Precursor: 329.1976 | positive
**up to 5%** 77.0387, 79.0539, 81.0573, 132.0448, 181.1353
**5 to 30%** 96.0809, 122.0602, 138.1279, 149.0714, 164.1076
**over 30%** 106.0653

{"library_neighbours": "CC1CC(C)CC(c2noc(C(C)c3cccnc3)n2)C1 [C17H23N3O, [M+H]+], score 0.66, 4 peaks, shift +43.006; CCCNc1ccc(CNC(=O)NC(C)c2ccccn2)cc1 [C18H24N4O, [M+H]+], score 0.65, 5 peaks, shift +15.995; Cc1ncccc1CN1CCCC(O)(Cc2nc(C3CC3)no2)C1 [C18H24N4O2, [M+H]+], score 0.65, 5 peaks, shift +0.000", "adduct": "[M+H]+", "candidate_formulas": "C18H24N4O2 (+1.2 ppm), C16H29N2O3P (-3.8 ppm), C11H21FN10O (+5.9 ppm); 31 CHNOPSFCl formulas within 10 ppm", "formula": "C18H24N4O2", "fragments": "164.1076 C10H14NO+; 138.1279 C9H16N+; 122.0602 C7H8NO+; 106.0653 C7H8N+; 96.0809 C6H10N+", "diagnostic_ions": "77.0387 = phenyl", "smiles": "Cc1cc(C(=O)NCc2ccc(NC(N)=O)cc2)c(C)n1C(C)C", "name": "N-{[4-(carbamoylamino)phenyl]methyl}-2,5-dimethyl-1-(propan-2-yl)-1H-pyrrole-3-carboxamide", "instrument": "Bruker timsTOF Pro 2", "collision_energy": "40 eV", "ccs": "188.9"}
